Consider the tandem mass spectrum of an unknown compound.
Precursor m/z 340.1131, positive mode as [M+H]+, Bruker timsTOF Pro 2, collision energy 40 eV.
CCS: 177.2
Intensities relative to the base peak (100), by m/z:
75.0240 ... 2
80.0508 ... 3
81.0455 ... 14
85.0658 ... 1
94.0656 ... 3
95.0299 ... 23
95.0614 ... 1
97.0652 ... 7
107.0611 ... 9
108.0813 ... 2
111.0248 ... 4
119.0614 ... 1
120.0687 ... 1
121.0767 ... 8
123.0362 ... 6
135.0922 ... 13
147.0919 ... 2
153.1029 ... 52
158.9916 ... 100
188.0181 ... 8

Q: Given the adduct [M+H]+, what is the neutral mass? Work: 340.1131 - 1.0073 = 339.1058 Da.
Elemental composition C15H18FN3O3S (+1.6 ppm, RDBE 8), picked from 75 formulas within 10 ppm.
Main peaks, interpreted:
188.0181 C7H7FNO2S+, loss of C8H12N2O
158.9916 C6H4FO2S+, loss of C9H15N3O
135.0922 C8H11N2+, loss of C7H8FNO3S
97.0652 C6H9O+, loss of C9H10FN3O2S
95.0299 C6H4F+, loss of C9H15N3O3S
So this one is 2-fluoro-N-{[(2R,3S)-2-(1H-pyrazol-4-yl)oxan-3-yl]methyl}benzene-1-sulfonamide, C15H18FN3O3S, with SMILES c1ccc(S(=O)(=O)NCC2CCCOC2c2cn[nH]c2)c(F)c1.
